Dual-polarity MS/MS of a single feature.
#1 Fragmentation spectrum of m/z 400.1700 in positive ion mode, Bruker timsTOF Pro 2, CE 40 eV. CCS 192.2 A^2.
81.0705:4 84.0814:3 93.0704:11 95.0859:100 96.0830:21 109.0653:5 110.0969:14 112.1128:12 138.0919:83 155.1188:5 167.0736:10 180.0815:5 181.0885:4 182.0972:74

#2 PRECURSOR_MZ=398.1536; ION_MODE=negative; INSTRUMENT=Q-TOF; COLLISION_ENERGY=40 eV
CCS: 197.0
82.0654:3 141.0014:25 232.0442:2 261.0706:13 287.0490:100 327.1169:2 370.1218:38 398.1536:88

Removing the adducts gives 399.1627 from 400.1700 as [M+H]+, 399.1609 from 398.1536 as [M-H]-.
Formula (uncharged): C21H25N3O3S. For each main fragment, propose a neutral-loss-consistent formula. from the [M+H]+ precursor, 138.0919 C8H12NO+, 112.1128 C7H14N+, 110.0969 C7H12N+, 96.0830 C6H10N+, 95.0859 C7H11+. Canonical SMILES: O=C(NCc1ccccc1NS(=O)(=O)c1ccccc1)N1CCCC12CCC2. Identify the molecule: N-[(2-benzenesulfonamidophenyl)methyl]-5-azaspiro[3.4]octane-5-carboxamide.
